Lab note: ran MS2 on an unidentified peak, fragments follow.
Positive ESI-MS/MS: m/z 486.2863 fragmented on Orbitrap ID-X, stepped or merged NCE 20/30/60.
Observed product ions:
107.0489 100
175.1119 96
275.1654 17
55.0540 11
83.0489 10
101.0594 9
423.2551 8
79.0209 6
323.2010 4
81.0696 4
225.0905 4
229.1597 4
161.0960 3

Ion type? [M+NH4]+. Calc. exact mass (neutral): 468.2512. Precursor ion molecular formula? C28H40NO6+. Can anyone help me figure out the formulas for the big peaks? 275.1654 C17H23O3+, 175.1119 C12H15O+, 101.0594 C5H9O2+, 83.0489 C5H7O+, 55.0540 C4H7+. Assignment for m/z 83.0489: C5H7O+. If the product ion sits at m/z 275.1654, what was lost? C11H17NO3. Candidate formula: C28H36O6. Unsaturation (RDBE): 11. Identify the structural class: Benzene and substituted derivatives / Diphenylmethanes. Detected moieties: carboxylic acid; benzene ring. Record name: clinofibrate. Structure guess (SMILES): c1cc(OC(C)(CC)C(=O)O)ccc1C1(c2ccc(OC(C)(CC)C(=O)O)cc2)CCCCC1.
